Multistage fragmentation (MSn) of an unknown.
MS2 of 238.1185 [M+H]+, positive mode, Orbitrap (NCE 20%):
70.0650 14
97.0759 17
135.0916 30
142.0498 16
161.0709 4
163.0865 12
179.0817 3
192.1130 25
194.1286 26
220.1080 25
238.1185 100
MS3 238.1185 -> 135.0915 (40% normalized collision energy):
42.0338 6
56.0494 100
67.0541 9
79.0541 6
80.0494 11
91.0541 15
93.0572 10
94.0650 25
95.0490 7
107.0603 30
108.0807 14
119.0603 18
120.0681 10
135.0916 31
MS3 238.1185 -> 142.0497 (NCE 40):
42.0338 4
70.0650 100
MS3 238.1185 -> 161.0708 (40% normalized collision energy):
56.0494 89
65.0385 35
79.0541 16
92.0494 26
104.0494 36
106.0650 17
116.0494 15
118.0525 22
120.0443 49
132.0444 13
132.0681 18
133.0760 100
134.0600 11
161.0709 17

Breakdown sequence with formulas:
C11H16N3O3+ -(C3H5NO3)-> C8H11N2+
C11H16N3O3+ -(C5H8N2)-> C6H8NO3+
C11H16N3O3+ -(C2H7NO2)-> C9H9N2O+
{"formula": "C11H15N3O3", "smiles": "Cc1c(C2C(C(=O)O)CC(=O)N2C)cnn1C"}
